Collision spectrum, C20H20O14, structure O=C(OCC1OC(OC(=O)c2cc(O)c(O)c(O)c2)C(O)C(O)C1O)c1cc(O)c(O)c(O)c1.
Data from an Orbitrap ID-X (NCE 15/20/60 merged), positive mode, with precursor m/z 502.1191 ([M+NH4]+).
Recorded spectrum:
mz:81.033 int:10 = C5H5O+
mz:97.028 int:5 = C5H5O2+
mz:127.039 int:6 = C6H7O3+
mz:143.034 int:5 = C6H7O4+
mz:153.018 int:100 = C7H5O4+
mz:171.029 int:25 = C7H7O5+
mz:297.061 int:21 = C13H13O8+
mz:315.071 int:66 = C13H15O9+
